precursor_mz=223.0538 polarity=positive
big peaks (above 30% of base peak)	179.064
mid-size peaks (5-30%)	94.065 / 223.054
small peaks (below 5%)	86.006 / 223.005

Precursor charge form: [M+H]+
Mass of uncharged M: 222.0463
Possible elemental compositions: C8H4F2N6 (-0.1 ppm), C10H10N2O2S (+1.0 ppm), C7H11FN2O3S (-4.1 ppm); 8 CHNOPSFCl formulas within 5 ppm
So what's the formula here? C10H10N2O2S
Any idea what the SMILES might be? Cc1cc(C(=O)O)c(C)n1-c1nccs1
Instrument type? Orbitrap ID-X
Which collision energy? NCE 15%
